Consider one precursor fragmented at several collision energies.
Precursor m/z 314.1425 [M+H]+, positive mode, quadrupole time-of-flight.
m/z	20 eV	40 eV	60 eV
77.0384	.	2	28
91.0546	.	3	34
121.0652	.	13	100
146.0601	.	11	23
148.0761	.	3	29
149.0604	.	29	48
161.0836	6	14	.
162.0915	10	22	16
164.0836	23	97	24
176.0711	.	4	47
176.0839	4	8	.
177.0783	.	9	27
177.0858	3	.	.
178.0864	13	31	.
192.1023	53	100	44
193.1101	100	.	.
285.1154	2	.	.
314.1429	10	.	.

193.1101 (C11H15NO2+) is most intense at low collision energy but is overtaken by 121.0652 (C8H9O+) at high collision energy.
FRAGMENTS	193.1101 C11H15NO2+, 192.1023 C11H14NO2+, 178.0864 C10H12NO2+, 177.0783 C10H11NO2+, 176.0711 C10H10NO2+, 164.0836 C10H12O2+, 162.0915 C10H12NO+, 161.0836 C10H11NO+
FORMULA	C15H23NO4S
SMILES	CCCCS(=O)(=O)N1CCc2cc(OC)c(OC)cc2C1
